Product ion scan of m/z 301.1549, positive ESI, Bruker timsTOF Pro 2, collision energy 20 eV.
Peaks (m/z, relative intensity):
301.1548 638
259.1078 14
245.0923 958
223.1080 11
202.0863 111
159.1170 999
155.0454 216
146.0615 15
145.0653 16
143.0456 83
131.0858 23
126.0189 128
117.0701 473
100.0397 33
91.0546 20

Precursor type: [M+H]+. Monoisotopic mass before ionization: 300.1474. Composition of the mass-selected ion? C17H21N2O3+. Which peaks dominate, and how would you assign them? 245.0923 C13H13N2O3+; 159.1170 C12H15+; 155.0454 C6H7N2O3+; 143.0456 C5H7N2O3+; 126.0189 C5H4NO3+; 117.0701 C9H9+; 100.0397 C4H6NO2+. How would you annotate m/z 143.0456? C5H7N2O3+. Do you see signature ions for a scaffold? 91.0546 = benzyl/tropylium. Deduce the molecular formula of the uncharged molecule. C17H20N2O3. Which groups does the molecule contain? amide, methoxy, benzene ring, pyrrolidine. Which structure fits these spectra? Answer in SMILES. COc1cc(C(=O)N2CC(c3ccccc3)CC2(C)C)on1.
